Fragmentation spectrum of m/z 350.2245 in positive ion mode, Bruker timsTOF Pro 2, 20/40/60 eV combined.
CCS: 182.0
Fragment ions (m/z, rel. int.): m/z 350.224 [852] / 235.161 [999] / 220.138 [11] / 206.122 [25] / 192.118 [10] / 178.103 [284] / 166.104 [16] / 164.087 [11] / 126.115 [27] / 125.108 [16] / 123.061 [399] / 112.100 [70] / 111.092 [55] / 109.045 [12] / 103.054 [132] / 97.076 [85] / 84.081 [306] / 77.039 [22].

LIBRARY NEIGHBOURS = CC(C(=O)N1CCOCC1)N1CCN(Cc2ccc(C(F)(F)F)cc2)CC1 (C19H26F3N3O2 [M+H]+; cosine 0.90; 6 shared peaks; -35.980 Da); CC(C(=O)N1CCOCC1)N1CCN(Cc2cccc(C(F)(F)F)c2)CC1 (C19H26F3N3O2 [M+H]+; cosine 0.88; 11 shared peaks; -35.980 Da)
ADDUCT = [M+H]+
NEUTRAL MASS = 349.2166
FORMULA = C19H28FN3O2
FRAGMENTS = 235.161 C14H20FN2+, 178.103 C11H13FN+, 123.061 C8H8F+, 112.100 C6H12N2+, 111.092 C6H11N2+, 103.054 C8H7+, 97.076 C5H9N2+, 84.081 C5H10N+
GROUPS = amide, tertiary amine, benzene ring, piperazine, morpholine, aryl fluoride
SMILES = CC(C(=O)N1CCOCC1)N1CCN(CCc2ccccc2F)CC1
